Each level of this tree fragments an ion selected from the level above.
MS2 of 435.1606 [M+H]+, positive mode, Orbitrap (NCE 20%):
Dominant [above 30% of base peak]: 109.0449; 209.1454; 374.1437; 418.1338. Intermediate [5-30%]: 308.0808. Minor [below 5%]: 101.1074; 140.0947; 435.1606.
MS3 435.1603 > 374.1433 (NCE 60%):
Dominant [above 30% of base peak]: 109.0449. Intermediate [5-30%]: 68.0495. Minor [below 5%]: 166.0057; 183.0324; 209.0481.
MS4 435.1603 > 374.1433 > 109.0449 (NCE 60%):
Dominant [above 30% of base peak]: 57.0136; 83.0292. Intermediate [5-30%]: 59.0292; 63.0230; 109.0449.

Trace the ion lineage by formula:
C21H25ClFN4O3+ -(CH3NO2)-> C20H22ClFN3O+ -(C13H16ClN3O)-> C7H6F+
1. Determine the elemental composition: C21H24ClFN4O3
2. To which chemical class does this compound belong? N-phenylureas
3. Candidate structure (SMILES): CC1CN(Cc2ccc(F)cc2)CCN1C(=O)COc1ccc(Cl)cc1NC(N)=O
